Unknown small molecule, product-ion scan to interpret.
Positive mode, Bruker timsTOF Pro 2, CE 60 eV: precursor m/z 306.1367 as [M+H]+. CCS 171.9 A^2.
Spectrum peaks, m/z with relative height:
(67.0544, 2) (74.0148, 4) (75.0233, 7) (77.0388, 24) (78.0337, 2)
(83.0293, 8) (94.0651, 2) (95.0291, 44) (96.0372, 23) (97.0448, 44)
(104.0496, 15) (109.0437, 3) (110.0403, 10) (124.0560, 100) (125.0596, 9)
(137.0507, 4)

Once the [M+H]+ adduct is accounted for, M = 306.1367 - 1.0073 = 305.1294 Da.
29 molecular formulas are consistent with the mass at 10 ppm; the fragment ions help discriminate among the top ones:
C11H17F2N5O3 -1.7 ppm, 100%
C14H16FN5O2 +2.0 ppm, 100%
C12H21FN3O3P -3.4 ppm, 100%
C9H17ClFN9 +4.8 ppm, 100%
C14H16FN5O2 or C11H17F2N5O3? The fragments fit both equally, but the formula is C14H16FN5O2 (+2.0 ppm, RDBE 9).
Fragment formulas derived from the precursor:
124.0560 C7H7FN+, loss of C7H10N4O2
97.0448 C6H6F+, loss of C8H11N5O2
96.0372 C6H5F+, loss of C8H12N5O2
95.0291 C6H4F+, loss of C8H13N5O2
77.0388 C6H5+, loss of C8H12FN5O2; phenyl
Candidate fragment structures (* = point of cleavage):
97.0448 *c1cccc(F)c1
96.0372 *c1cccc(F)c1
95.0291 *c1cccc(F)c1
77.0388 *c1cccc(*)c1
We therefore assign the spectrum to c1(F)cccc(NC(=O)Cn2nnnc2C2CCOCC2)c1, a compound of formula C14H16FN5O2.
